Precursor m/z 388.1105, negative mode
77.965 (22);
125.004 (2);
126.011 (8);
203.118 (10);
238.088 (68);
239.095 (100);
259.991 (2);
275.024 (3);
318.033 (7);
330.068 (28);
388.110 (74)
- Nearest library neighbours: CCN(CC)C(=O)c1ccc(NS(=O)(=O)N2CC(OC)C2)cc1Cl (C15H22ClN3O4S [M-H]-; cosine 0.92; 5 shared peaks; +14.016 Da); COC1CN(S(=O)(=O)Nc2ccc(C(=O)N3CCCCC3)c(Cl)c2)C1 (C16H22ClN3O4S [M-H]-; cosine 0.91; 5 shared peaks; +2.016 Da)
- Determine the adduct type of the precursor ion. [M-H]-
- Candidate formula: C16H24ClN3O4S
- Write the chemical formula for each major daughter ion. 330.068 C13H17ClN3O3S-, 239.095 C12H16ClN2O-, 203.118 C12H15N2O-, 126.011 C6H5ClN-, 77.965 NO2S-
- Count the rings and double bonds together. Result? 6
- Putative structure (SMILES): CCC(C)(C)NC(=O)c1ccc(NS(=O)(=O)N2CC(OC)C2)cc1Cl
- Instrument: Bruker timsTOF Pro 2
- CE: 40 eV
- CCS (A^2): 209.6
